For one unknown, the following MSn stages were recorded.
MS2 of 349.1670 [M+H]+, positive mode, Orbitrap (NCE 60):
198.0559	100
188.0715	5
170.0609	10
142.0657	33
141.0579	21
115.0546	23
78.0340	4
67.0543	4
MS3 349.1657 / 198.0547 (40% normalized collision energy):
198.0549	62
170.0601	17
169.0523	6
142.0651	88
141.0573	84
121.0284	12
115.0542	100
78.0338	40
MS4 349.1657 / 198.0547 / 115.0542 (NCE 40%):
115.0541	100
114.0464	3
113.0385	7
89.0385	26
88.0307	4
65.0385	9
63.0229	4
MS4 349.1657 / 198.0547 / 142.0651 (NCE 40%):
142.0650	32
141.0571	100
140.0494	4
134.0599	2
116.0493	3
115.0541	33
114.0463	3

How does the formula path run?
C20H21N4O2+, minus C8H13N3 gives C12H8NO2+, minus C2O2 gives C10H8N+
Which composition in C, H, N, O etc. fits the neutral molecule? C20H20N4O2
Which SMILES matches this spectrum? O=C(NC1CC(Cn2cccn2)C1)c1ccc(Oc2cccnc2)cc1
